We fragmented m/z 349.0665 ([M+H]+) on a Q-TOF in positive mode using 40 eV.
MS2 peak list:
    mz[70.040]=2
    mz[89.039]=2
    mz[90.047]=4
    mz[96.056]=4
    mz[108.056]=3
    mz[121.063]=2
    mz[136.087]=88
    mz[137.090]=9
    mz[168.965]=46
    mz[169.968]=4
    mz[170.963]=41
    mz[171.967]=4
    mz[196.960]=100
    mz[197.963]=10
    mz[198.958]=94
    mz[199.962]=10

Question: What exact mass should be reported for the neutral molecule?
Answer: 348.0586
Question: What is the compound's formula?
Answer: C15H17BrN4O
Question: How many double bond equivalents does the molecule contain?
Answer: 9
Question: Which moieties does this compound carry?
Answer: amide, benzene ring, aryl bromide
Question: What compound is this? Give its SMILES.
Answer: Cc1c(Br)cccc1C(=O)NCCc1nncn1C1CC1
